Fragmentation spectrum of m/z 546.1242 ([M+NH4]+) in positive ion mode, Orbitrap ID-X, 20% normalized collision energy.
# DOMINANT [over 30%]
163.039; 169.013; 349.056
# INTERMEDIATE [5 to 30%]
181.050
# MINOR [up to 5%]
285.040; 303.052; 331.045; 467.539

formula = C25H20O13
fragments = 349.056 C16H13O9+; 181.050 C9H9O4+; 169.013 C7H5O5+; 163.039 C9H7O3+
class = Tetracarboxylic acids and derivatives
np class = Shikimates and Phenylpropanoids / Phenylpropanoids (C6-C3)
smiles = O=C(C=Cc1ccc(O)c(O)c1)OC1C=C(C(=O)O)OC(C(=O)O)C1OC(=O)C=Cc1ccc(O)c(O)c1
name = (2S,3R,4R)-3,4-bis[[(E)-3-(3,4-dihydroxyphenyl)prop-2-enoyl]oxy]-3,4-dihydro-2H-pyran-2,6-dicarboxylic acid
reported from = Ipomoea batatas
